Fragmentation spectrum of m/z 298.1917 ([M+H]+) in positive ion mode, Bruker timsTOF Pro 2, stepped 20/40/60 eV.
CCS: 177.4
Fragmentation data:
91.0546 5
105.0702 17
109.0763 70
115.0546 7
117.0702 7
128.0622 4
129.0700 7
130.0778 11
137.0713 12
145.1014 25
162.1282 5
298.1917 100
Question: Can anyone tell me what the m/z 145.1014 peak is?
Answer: C11H13+
Question: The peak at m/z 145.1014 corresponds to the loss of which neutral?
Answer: C7H11N3O
Question: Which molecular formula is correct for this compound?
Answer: C18H23N3O
Question: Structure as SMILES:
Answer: C(C(=O)N1CCCC1c1ccc(C)cc1)c1c(C)n[nH]c1C
